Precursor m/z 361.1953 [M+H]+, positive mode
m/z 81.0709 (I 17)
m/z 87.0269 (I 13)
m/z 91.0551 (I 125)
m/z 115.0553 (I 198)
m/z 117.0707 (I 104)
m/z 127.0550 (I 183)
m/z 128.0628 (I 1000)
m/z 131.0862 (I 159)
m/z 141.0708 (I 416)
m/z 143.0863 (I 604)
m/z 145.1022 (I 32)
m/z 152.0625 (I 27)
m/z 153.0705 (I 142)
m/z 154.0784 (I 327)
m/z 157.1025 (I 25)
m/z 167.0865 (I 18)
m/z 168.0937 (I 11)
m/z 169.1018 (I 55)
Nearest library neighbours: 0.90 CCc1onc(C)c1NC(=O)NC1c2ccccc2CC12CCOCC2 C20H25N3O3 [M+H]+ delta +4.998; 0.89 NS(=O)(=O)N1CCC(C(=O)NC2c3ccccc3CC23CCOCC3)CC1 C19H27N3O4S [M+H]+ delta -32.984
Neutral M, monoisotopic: 360.1871
Q: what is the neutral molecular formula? C20H28N2O2S
Annotate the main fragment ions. 154.0784 C12H10+; 153.0705 C12H9+; 143.0863 C11H11+; 141.0708 C11H9+; 131.0862 C10H11+; 128.0628 C10H8+; 127.0550 C10H7+; 115.0553 C9H7+
Which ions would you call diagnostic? 91.0551 = benzyl/tropylium
Moieties: urea; thioether; benzene ring
Assigned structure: CCSC1(CNC(=O)NC2c3ccccc3CC23CCOCC3)CC1
Instrument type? Bruker timsTOF Pro 2
Energy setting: 60 eV
Collision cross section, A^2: 182.6
